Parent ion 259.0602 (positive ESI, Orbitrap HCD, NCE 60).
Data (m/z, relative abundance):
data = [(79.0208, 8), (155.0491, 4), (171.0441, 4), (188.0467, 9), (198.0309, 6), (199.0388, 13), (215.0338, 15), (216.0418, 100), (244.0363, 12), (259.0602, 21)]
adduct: [M+H]+
neutral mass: 258.0528
precursor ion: C14H11O5+
fragments: 216.0418 C12H8O4+, 215.0338 C12H7O4+, 199.0388 C12H7O3+
formula: C14H10O5
rdbe: 10
class: Organoheterocyclic compounds / Benzopyrans
groups: phenol, methoxy, benzene ring
smiles: COc1cc(O)c2c(=O)c3cc(O)ccc3oc2c1
name: Gentisin
reported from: Gentiana lutea, Calophyllum teysmannii, Swertia petiolata, Polygala tenuifolia, among others
